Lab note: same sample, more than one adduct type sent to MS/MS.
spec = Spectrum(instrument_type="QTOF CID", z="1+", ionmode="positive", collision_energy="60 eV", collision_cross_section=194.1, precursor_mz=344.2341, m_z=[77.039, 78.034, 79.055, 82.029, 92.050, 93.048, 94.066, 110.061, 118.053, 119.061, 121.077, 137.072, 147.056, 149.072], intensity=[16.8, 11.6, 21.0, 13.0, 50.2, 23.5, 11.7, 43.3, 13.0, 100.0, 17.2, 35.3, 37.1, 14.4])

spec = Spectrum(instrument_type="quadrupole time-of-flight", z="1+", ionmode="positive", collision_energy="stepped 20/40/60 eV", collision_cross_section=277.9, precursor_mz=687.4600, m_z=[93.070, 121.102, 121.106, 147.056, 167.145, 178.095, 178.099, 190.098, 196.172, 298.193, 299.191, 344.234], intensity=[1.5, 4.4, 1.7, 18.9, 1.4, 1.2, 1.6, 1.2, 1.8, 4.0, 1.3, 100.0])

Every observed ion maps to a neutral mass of 343.2268 from 344.2341 as [M+H]+; 343.2264 from 687.4600 as [2M+H]+.
{"formula": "C20H29N3O2", "fragments": "from the [M+H]+ precursor, 147.056 C8H7N2O+, 121.077 C7H9N2+, 119.061 C7H7N2+, 79.055 C6H7+, 77.039 C6H5+", "name": "2-cyclopropyl-N-{3-ethoxyspiro[3.5]nonan-1-yl}-N-methylpyrimidine-5-carboxamide", "smiles": "CCOC1CC(N(C)C(=O)c2cnc(C3CC3)nc2)C12CCCCC2"}
